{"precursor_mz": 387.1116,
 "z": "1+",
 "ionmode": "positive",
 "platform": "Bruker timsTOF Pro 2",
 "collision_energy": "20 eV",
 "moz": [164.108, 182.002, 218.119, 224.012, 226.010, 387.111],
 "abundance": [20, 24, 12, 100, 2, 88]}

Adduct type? [M+H]+
Neutral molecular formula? C20H19ClN2O4
Can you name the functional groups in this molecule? amide, methoxy, benzene ring, aryl chloride
In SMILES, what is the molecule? COc1ccc2c(c1)CN(C(=O)CCn1c(=O)oc3cc(Cl)ccc31)CC2
Give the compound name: 6-chloro-3-[3-(7-methoxy-1,2,3,4-tetrahydroisoquinolin-2-yl)-3-oxopropyl]-2,3-dihydro-1,3-benzoxazol-2-one
